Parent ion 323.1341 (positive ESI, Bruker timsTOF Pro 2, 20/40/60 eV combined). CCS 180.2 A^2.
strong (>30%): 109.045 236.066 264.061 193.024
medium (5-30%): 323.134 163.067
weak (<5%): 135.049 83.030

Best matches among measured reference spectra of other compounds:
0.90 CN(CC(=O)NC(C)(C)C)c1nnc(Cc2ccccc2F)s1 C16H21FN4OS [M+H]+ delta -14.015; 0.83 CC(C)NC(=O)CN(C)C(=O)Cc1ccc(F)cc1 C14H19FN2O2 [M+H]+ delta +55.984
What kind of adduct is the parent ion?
[M+H]+
Monoisotopic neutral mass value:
322.1264
Q: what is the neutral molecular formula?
C15H19FN4OS
Can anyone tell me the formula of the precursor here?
C15H20FN4OS+
What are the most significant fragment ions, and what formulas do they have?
264.061 C12H11FN3OS+, 236.066 C11H11FN3S+, 193.024 C9H6FN2S+, 109.045 C7H6F+
For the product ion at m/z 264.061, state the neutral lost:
C3H9N
Signature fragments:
109.045 = fluorobenzyl
Best-matching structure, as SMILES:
CC(C)NC(=O)CN(C)c1nnc(Cc2ccc(F)cc2)s1
What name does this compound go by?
2-({5-[(4-fluorophenyl)methyl]-1,3,4-thiadiazol-2-yl}(methyl)amino)-N-(propan-2-yl)acetamide
